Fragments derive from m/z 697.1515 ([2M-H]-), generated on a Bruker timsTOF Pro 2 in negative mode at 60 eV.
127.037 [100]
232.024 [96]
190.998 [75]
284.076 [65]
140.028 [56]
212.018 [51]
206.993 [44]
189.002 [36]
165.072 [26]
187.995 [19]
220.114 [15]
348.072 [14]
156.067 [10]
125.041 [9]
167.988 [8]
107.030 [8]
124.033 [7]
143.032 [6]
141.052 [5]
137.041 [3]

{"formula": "C14H17F2NO5S", "fragments": "212.018 C9H7FNO2S-; 190.998 C7H5F2O2S-; 107.030 C7H4F-", "name": "4-(2,5-difluoro-4-methylbenzenesulfonyl)-6,6-dimethylmorpholine-3-carboxylic acid", "smiles": "Cc1cc(F)c(S(=O)(=O)N2CC(C)(C)OCC2C(=O)O)cc1F"}
